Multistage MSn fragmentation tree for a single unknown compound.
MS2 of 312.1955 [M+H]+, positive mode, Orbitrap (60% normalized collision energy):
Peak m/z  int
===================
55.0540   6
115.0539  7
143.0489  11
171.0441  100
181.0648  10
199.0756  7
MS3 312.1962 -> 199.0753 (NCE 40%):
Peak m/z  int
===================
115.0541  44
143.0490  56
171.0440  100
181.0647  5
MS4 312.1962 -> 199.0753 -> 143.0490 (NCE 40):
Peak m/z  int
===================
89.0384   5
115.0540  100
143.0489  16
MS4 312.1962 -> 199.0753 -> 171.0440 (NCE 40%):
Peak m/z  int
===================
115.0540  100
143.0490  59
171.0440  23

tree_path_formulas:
C20H26NO2+ -(C7H15N)-> C13H11O2+ -(C3H4O)-> C10H7O+
C20H26NO2+ -(C7H15N)-> C13H11O2+ -(C2H4)-> C11H7O2+
Formula: C20H25NO2
Smiles: CCOc1ccc2ccccc2c1C(=O)NC1CCCCCC1
